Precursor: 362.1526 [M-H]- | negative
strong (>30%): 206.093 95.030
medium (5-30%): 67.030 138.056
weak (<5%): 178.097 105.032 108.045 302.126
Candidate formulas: C18H22FN3O4 (+1.2 ppm), C15H27Cl2N5O (+1.7 ppm), C13H26ClN7OS (-2.6 ppm), C12H24F3N3O6 (-5.1 ppm); 67 CHNOPSFCl formulas within 10 ppm. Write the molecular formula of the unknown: C18H22FN3O4. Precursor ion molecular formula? C18H21FN3O4-. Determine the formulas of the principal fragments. 206.093 C10H12N3O2-, 178.097 C9H12N3O-, 138.056 C7H8NO2-, 95.030 C6H4F-, 67.030 C3H3N2-. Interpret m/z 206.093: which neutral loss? C8H9FO2. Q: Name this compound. rac-6-fluoro-N-[(1R,2R)-2-hydroxy-4-[(1H-pyrazol-1-yl)methyl]cyclopentyl]-2,3-dimethoxybenzamide. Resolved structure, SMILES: COc1ccc(F)c(C(=O)NC2CC(Cn3cccn3)CC2O)c1OC. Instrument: Bruker timsTOF Pro 2. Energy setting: stepped 20/40/60 eV. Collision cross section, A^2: 189.0.
